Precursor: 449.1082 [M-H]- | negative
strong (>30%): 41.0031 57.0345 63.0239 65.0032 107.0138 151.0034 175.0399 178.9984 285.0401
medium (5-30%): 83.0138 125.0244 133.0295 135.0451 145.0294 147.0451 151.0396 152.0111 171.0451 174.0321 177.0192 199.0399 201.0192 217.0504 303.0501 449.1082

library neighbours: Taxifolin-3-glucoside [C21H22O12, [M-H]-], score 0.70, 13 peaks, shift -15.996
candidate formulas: C21H22O11 (-1.6 ppm), C17H21ClF6N2O3 (+2.2 ppm), C16H19FN10OS2 (-3.1 ppm); 168 CHNOPSFCl formulas within 5 ppm
formula: C21H22O11
precursor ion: C21H21O11-
fragments: 285.0401 C15H9O6-, 178.9984 C8H3O5-, 175.0399 C10H7O3-, 151.0034 C7H3O4-, 107.0138 C6H3O2-, 65.0032 C4HO-, 63.0239 C5H3-, 41.0031 C2HO-
class: Flavonoids / Flavonoid glycosides
smiles: CC1OC(OC2C(=O)c3c(O)cc(O)cc3OC2c2ccc(O)c(O)c2)C(O)C(O)C1O
instrument: Orbitrap ID-X, MSn scans merged into one pseudo-MS2
collision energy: NCE 20/30/40/60 merged
